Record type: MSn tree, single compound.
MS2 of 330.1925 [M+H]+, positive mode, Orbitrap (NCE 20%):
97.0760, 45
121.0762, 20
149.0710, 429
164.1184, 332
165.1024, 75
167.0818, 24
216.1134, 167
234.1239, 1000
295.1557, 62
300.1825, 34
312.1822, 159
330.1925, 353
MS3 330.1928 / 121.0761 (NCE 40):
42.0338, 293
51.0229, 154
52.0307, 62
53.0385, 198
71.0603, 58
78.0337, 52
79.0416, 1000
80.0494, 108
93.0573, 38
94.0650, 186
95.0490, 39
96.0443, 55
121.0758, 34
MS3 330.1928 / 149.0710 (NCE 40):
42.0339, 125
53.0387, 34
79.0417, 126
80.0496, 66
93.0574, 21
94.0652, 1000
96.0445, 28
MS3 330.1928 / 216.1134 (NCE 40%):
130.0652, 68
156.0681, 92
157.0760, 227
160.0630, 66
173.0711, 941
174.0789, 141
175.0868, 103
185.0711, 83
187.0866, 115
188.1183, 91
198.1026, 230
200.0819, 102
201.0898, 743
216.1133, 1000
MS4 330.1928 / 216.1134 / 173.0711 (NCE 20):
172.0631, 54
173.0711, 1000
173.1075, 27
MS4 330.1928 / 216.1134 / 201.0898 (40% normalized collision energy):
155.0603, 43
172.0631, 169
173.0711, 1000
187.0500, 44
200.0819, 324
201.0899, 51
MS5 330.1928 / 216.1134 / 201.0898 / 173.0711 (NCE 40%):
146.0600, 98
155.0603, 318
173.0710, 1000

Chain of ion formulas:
C17H24N5O2+, minus C10H15N3O2 gives C7H9N2+
C17H24N5O2+, minus C9H15N3O gives C8H9N2O+
C17H24N5O2+, minus C5H10N2O gives C12H14N3O+, minus C2H5N gives C10H9N2O+
C17H24N5O2+, minus C5H10N2O gives C12H14N3O+, minus CH3 gives C11H11N3O+, minus CH2N gives C10H9N2O+
Predicted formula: C17H23N5O2
2D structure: Cc1c(C2OCCC2NC(=O)c2ccnc(N(C)C)c2)cnn1C
